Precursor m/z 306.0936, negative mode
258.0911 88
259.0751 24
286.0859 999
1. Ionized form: [M-H]-
2. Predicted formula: C19H14FNO2
3. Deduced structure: N#CCc1ccccc1C#Cc1ccc(CCC(=O)O)c(F)c1
4. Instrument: Orbitrap ID-X
5. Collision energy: 15% (normalized)
